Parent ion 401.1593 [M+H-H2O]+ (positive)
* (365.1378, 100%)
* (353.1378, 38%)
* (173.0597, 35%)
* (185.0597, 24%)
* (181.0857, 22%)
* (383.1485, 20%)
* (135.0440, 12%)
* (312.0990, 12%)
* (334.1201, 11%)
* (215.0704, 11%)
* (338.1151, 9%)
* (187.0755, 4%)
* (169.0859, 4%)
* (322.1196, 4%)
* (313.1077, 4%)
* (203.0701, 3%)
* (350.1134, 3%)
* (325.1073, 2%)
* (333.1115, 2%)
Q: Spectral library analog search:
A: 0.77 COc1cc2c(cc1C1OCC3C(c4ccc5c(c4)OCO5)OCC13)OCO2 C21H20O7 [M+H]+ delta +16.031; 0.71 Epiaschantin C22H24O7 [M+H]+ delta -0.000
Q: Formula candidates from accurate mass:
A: C16H19FN10O3 (+0.1 ppm), C22H26O8 (-0.4 ppm), C11H22F4N10OS (-2.2 ppm), C18H28ClFN4O2S (+4.9 ppm); 83 CHNOPSFCl formulas within 5 ppm
Q: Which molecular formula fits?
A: C22H26O8
Q: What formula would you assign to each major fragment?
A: 365.1378 C22H21O5+, 353.1378 C21H21O5+, 185.0597 C12H9O2+, 181.0857 C10H13O3+, 173.0597 C11H9O2+
Q: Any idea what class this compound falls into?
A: Lignans, neolignans and related compounds / Aryltetralin lignans
Q: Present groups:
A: alcohol; methoxy; benzene ring
Q: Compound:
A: Picropodophyllol
Q: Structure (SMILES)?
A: COc1cc(C2c3cc4c(cc3C(O)C(CO)C2CO)OCO4)cc(OC)c1OC
Q: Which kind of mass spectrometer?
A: Orbitrap ID-X
Q: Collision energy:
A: NCE 20
